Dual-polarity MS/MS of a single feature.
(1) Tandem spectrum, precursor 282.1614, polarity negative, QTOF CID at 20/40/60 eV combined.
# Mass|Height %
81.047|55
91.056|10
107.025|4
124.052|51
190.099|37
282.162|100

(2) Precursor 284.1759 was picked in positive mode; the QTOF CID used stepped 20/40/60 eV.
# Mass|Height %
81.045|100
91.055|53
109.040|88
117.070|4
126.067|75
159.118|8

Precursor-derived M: 283.1687 from 282.1614 as [M-H]-, 283.1686 from 284.1759 as [M+H]+.
{"formula": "C17H21N3O", "fragments": "from the [M+H]+ precursor, 159.118 C12H15+, 126.067 C5H8N3O+, 109.040 C5H5N2O+, 91.055 C7H7+, 81.045 C4H5N2+", "smiles": "C(=O)(Cc1ccn[nH]1)NC1(Cc2ccccc2)CCCC1", "name": "N-(1-benzylcyclopentyl)-2-(1H-pyrazol-5-yl)acetamide"}
